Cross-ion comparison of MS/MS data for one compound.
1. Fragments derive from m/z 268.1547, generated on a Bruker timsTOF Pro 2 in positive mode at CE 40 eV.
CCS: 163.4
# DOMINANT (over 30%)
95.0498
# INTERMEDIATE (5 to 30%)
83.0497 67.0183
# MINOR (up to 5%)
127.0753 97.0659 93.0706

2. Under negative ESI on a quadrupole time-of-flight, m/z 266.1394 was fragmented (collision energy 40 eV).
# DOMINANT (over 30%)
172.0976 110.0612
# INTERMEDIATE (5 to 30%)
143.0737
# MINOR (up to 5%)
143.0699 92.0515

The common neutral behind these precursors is 267.1474 from 268.1547 as [M+H]+; 267.1467 from 266.1394 as [M-H]-.
- Molecular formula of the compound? C14H21NO4
- Annotate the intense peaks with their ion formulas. from the [M+H]+ precursor, 95.0498 C6H7O+; 83.0497 C5H7O+; 67.0183 C4H3O+
- Translate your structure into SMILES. O=C(C=C1CCC1)NCC(C(=O)O)C1CCOCC1
